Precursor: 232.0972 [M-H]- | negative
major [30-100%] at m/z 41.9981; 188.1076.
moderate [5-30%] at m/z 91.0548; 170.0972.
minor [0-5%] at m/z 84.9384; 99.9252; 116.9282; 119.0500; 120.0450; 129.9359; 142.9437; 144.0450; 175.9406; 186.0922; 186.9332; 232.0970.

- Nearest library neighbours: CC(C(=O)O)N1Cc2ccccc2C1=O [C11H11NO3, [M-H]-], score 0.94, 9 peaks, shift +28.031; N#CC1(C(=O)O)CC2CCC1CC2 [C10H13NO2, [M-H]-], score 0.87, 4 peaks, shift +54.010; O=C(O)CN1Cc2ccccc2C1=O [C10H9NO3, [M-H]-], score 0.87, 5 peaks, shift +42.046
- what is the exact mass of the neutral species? 233.1052
- Give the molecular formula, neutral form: C13H15NO3
- What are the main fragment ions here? 188.1076 C12H14NO-; 186.0922 C12H12NO-; 170.0972 C12H12N-; 91.0548 C7H7-; 41.9981 CNO-
- Key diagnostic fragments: 41.9981 = cyanate
- Into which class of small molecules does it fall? Organic acids and derivatives / Carboxylic acids and derivatives
- NP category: Alkaloids > Pseudoalkaloids
- Which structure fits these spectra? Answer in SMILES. C(C(=O)O)(C(C)C)N1Cc2ccccc2C1=O
- Known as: (2R)-3-methyl-2-(1-oxo-2,3-dihydro-1H-isoindol-2-yl)butanoic acid
- Which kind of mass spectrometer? Orbitrap ID-X
- Energy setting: NCE 30%
